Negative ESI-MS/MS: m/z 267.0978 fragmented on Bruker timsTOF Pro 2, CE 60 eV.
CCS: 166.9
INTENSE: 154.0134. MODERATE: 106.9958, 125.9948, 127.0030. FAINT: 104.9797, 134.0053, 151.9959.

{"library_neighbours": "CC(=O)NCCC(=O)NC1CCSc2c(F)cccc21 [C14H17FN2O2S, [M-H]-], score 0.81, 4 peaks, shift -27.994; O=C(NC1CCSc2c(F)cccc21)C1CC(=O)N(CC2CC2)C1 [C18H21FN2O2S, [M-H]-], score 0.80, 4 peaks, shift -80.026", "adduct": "[M-H]-", "candidate_formulas": "C13H17FN2OS (+1.9 ppm), C12H22ClFOS (-4.9 ppm), C8H12N8O3 (+6.9 ppm), C14H18FO2P (+8.3 ppm); 24 CHNOPSFCl formulas within 10 ppm", "formula": "C13H17FN2OS", "fragments": "154.0134 C7H5FNS-, 127.0030 C6H4FS-, 125.9948 C6H3FS-, 106.9958 C6H3S-", "smiles": "CSc1ccc(NCC(=O)NCC2CC2)cc1F"}
